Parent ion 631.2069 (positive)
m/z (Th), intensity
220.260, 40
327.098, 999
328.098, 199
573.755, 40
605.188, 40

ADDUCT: [2M+Na]+
NEUTRAL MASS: 304.1091
FORMULA: C15H17ClN4O
FRAGMENTS: 327.098 C15H17ClN4NaO+
INSTRUMENT: Bruker timsTOF Pro 2
COLLISION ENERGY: 20 eV
CCS: 250.2
